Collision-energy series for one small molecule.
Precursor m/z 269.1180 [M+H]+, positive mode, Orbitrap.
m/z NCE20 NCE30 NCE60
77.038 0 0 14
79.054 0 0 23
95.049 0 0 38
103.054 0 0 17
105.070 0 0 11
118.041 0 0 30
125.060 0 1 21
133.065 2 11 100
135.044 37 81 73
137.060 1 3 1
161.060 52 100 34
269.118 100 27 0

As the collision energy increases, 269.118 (C17H17O3+) gives way to 133.065 (C9H9O+) as the dominant ion.
FRAGMENTS	161.060 C10H9O2+; 135.044 C8H7O2+; 133.065 C9H9O+; 118.041 C8H6O+; 105.070 C8H9+; 103.054 C8H7+; 95.049 C6H7O+; 79.054 C6H7+
FORMULA	C17H16O3
CLASS	Linear 1,3-diarylpropanoids / Chalcones and dihydrochalcones
SMILES	COc1ccc(C=CC(=O)c2ccc(OC)cc2)cc1
NAME	4,4'-Dimethoxychalcone
